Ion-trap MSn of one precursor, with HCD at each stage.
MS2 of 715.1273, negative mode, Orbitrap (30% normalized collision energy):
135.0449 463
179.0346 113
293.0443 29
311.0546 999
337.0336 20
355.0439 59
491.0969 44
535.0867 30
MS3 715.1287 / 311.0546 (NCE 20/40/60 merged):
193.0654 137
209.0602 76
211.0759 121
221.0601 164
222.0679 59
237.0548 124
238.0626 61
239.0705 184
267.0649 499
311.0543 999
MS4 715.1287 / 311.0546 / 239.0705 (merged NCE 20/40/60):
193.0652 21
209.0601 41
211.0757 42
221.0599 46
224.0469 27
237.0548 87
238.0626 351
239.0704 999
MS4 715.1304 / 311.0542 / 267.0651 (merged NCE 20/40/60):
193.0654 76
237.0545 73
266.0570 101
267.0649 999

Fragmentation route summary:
C36H27O16-, minus C19H16O10 gives C17H11O6-, minus C2O3 gives C15H11O3-
C36H27O16-, minus C19H16O10 gives C17H11O6-, minus CO2 gives C16H11O4-
1. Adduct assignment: [M-H]-
2. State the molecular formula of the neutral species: C36H28O16
3. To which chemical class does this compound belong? Phenylpropanoids and polyketides > 2-arylbenzofuran flavonoids
4. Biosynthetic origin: Shikimates and Phenylpropanoids; Lignans; Neolignans
5. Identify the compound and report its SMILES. O=C(C=Cc1cc(O)c2oc(-c3ccc(O)c(O)c3)c(C(=O)OC(Cc3ccc(O)c(O)c3)C(=O)O)c2c1)OC(Cc1ccc(O)c(O)c1)C(=O)O
6. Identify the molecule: Schizotenuin A
7. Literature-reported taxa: Lycopus lucidus, Lycopus asper
